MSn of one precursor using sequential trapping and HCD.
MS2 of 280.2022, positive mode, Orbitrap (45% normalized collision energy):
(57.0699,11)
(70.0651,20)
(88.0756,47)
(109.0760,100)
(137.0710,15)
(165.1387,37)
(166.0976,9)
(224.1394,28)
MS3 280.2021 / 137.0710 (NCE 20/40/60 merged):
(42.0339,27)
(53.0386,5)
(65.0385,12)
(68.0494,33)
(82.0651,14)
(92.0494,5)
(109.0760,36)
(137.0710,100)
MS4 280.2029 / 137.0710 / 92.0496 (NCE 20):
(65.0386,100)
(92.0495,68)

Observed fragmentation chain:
C15H26N3O2+, minus C8H17NO gives C7H9N2O+, minus CH3NO gives C6H6N+
Q: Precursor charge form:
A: [M+H]+
Q: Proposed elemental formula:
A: C15H25N3O2
Q: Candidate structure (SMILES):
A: Cc1nn(CC(C)C)c(C)c1CC(=O)N1CC(C)(O)C1
